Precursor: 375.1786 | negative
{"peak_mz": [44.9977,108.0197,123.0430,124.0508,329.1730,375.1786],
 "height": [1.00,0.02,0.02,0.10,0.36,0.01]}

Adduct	[M+HCOO]-
Neutral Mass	330.1804
Formula	C16H22N6O2
Fragments	329.1730 C16H21N6O2-
Groups	amide, pyrrolidine, pyrazole
Name	N-{1-[1-(1,3,5-trimethyl-1H-pyrazole-4-carbonyl)pyrrolidin-3-yl]-1H-pyrazol-4-yl}acetamide
Smiles	CC(=O)Nc1cnn(C2CCN(C(=O)c3c(C)nn(C)c3C)C2)c1
Instrument	Orbitrap ID-X
Collision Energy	NCE 15/20/60 merged
